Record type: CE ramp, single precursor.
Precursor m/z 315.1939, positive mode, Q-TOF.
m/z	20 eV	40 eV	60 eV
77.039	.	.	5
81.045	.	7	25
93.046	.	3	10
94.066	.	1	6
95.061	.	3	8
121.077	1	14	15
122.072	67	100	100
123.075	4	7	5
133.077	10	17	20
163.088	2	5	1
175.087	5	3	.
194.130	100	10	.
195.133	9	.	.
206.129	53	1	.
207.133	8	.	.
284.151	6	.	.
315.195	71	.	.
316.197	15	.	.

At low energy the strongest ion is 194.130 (C10H16N3O+), but at high energy 122.072 (C6H8N3+) outgrows it.
Which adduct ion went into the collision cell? [M+H]+
State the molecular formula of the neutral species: C16H22N6O
Give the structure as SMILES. Cc1nccc(NCC2CCC(=O)N(C)C2c2cnn(C)c2)n1
